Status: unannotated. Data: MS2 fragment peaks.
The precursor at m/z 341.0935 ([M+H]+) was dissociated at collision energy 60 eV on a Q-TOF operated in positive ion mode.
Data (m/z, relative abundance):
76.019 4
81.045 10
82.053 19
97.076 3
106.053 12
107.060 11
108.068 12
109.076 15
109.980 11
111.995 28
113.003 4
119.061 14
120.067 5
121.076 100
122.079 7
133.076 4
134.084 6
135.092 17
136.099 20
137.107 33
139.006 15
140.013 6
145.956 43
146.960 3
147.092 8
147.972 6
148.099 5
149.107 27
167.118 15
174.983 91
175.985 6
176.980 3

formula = C15H18Cl2N4O
smiles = CCn1ccnc1C1OCCC1CNc1ncc(Cl)cc1Cl
